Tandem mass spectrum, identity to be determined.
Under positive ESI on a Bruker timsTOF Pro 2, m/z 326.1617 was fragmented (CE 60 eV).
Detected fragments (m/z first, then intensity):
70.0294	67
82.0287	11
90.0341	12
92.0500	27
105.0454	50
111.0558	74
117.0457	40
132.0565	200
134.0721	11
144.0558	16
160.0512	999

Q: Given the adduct [M+H]+, what is the neutral mass? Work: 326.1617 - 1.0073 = 325.1544 Da.
Within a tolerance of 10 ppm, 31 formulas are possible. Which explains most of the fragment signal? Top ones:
C17H19N5O2 +1.7 ppm, 100%
C14H20FN5O3 -1.8 ppm, 100%
C15H24N3O3P -3.4 ppm, 100%
C14H23N5O2S -8.7 ppm, 100%
Equal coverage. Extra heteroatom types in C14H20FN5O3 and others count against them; C17H19N5O2 stands (+1.7 ppm, RDBE 11).
Product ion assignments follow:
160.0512 C8H6N3O+, loss of C9H14N2O
132.0565 C7H6N3+, loss of C10H14N2O2
117.0457 C7H5N2+, loss of C10H15N3O2
111.0558 C5H7N2O+, loss of C12H13N3O
Fragment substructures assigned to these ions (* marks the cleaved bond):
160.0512 *C(=O)Nc1nc2ccccc2n1*
132.0565 *Nc1nc2ccccc2n1*
117.0457 *c1nc2ccccc2n1*
111.0558 *c1cc(OC)ncn1
Conclusion: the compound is COc1cc(C(=O)Nc2nc3ccccc3n2C(C)(C)C)ncn1, formula C17H19N5O2.
